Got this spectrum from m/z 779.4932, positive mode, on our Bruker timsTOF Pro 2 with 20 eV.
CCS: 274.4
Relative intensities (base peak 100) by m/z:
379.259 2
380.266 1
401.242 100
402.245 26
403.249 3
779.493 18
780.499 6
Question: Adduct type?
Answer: [2M+Na]+
Question: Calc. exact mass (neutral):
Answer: 378.2519
Question: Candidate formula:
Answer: C21H34N2O4
Question: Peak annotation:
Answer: 401.242 C21H34N2NaO4+
